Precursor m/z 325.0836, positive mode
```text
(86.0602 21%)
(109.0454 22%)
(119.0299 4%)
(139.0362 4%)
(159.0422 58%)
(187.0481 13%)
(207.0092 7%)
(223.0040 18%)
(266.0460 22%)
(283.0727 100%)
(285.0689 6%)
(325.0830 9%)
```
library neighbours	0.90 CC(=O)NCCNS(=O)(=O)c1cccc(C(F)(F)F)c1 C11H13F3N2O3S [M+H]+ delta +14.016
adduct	[M+H]+
neutral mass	324.0755
formula	C12H15F3N2O3S
fragments	283.0727 C10H14F3N2O2S+; 266.0460 C10H11F3NO2S+; 159.0422 C8H6F3+
rdbe	5
groups	amide; sulfonamide; benzene ring; trifluoromethyl
smiles	CC(=O)NCCNS(=O)(=O)c1ccc(C)c(C(F)(F)F)c1
instrument	Bruker timsTOF Pro 2
collision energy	20/40/60 eV combined
ccs	171.4
